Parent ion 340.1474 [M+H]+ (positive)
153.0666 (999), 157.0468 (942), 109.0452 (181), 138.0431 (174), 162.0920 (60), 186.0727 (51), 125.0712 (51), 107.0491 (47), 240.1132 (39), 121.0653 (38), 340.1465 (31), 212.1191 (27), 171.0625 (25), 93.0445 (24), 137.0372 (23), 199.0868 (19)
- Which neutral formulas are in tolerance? C16H19F2N3O3 (+2.0 ppm), C21H22ClNO (+3.3 ppm), C16H19F6N (-6.0 ppm), C10H22ClN7O4 (-6.1 ppm), C9H22FN9S2 (-6.6 ppm); 50 CHNOPSFCl formulas within 10 ppm
- What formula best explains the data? C16H19F2N3O3
- Major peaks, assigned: 186.0727 C9H10F2NO+; 157.0468 C8H7F2O+; 109.0452 C7H6F+
- Canonical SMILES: COc1c(C(=O)N(C)Cc2cccc(OC(F)F)c2)c(C)nn1C
- Instrument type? Bruker timsTOF Pro 2
- Which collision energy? 40 eV
- Collision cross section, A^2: 168.9
